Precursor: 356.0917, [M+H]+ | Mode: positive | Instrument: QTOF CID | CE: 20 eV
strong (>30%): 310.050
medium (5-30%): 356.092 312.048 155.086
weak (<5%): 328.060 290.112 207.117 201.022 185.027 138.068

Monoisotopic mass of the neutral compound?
355.0838
Which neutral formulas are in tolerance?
C9H16Cl2FN9O (+1.5 ppm), C14H17N3O6S (+1.7 ppm), C12H19F6NS2 (-5.3 ppm), C17H19ClFNO2S (+9.9 ppm); 114 CHNOPSFCl formulas within 10 ppm
What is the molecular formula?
C14H17N3O6S
Assign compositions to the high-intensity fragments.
328.060 C12H14N3O6S+, 310.050 C12H12N3O5S+
SMILES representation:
CCOC(=O)c1cc(NS(=O)(=O)c2ccc(OC)c(OC)c2)[nH]n1
Identified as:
ethyl 5-(3,4-dimethoxybenzenesulfonamido)-1H-pyrazole-3-carboxylate
